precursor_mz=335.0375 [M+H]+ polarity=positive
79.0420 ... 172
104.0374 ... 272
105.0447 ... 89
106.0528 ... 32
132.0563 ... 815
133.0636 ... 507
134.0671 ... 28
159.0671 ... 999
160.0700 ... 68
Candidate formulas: C12H7F5N4S (-2.8 ppm), C14H11ClN4O2S (+3.3 ppm), C10H16ClFO7S (+3.9 ppm); 115 CHNOPSFCl formulas within 10 ppm
Molecular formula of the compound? C14H11ClN4O2S
Note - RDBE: 11
Write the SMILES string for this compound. O=S(=O)(Nc1cnccc1-n1cccn1)c1cccc(Cl)c1
Instrument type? Bruker timsTOF Pro 2
Collision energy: 60 eV
Collision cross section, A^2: 172.5
